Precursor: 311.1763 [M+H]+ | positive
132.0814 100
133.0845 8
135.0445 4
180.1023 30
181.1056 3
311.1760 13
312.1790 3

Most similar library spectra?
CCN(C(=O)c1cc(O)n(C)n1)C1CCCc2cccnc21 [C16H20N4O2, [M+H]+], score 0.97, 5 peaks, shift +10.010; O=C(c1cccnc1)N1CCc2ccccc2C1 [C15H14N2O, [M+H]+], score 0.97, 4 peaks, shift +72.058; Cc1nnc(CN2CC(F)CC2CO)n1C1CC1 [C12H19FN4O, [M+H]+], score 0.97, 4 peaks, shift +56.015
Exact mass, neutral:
310.1681
Possible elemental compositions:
C14H25F3N2S (-0.1 ppm), C19H22N2O2 (+2.9 ppm), C9H23FN8OS (-3.0 ppm), C14H23ClN6 (+5.6 ppm), C16H26N2O2S (-8.0 ppm); 25 CHNOPSFCl formulas within 10 ppm
Candidate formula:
C19H22N2O2
Determine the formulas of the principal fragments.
180.1023 C10H14NO2+, 135.0445 C8H7O2+, 132.0814 C9H10N+
Connectivity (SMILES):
CCN(C(=O)c1cccc(CO)c1)C1CCCc2cccnc21
So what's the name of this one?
N-ethyl-3-(hydroxymethyl)-N-(5,6,7,8-tetrahydroquinolin-8-yl)benzamide
Instrument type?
Bruker timsTOF Pro 2
Collision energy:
20 eV
CCS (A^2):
176.3
